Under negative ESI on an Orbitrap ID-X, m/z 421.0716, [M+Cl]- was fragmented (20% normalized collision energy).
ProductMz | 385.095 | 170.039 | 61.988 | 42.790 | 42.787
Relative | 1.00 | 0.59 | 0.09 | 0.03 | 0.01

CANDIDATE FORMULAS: C12H22F4O7S (-0.1 ppm), C16H17F3N4O2S (-0.6 ppm), C15H21F3O6S (+2.9 ppm); 83 CHNOPSFCl formulas within 5 ppm
FORMULA: C16H17F3N4O2S
SMILES: CC(NC(=O)Nc1nnc(C2CCCO2)s1)c1cccc(C(F)(F)F)c1
NAME: 3-[5-(oxolan-2-yl)-1,3,4-thiadiazol-2-yl]-1-{1-[3-(trifluoromethyl)phenyl]ethyl}urea
